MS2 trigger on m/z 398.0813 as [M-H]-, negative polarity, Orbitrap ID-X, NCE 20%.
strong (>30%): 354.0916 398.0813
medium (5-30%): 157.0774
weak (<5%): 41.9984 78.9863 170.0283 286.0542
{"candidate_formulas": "C9H21ClF2N5O6P (-0.1 ppm), C19H17N3O5S (-0.8 ppm), C18H23FNO2PS2 (-1.5 ppm), C13H22ClN3O7S (+4.7 ppm); 92 CHNOPSFCl formulas within 5 ppm", "formula": "C19H17N3O5S", "fragments": "354.0916 C18H16N3O3S-; 286.0542 C15H12NO3S-; 157.0774 C10H9N2-", "neutral_losses": "CO2 (carbon dioxide) to 354.0916", "smiles": "CS(=O)(=O)c1cc(NC(=O)c2ccc(Cn3cccn3)cc2)cc(C(=O)O)c1"}
